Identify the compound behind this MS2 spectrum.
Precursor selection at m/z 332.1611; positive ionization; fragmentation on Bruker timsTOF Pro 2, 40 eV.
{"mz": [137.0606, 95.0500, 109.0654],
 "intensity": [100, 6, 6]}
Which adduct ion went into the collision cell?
[M+H]+
What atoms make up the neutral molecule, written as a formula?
C17H21N3O4
Connectivity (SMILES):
Cc1oc(C)c(C)c1C(=O)N1CCC(n2cc(C(=O)O)cn2)CC1
